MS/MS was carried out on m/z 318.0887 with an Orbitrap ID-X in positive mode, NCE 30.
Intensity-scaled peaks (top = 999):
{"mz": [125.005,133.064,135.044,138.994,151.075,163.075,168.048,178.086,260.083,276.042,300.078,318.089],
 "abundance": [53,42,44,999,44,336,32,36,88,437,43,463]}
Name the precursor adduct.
[M+H]+
Precursor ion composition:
C17H17ClNO3+
Top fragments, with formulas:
276.042 C14H11ClNO3+; 163.075 C10H11O2+; 138.994 C7H4ClO+
Neutral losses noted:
C3H6 (propene) to 276.042
Which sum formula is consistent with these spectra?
C17H16ClNO3
RDBE:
10
Q: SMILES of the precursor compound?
CCCc1cc2c(cc1NC(=O)c1ccccc1Cl)OCO2
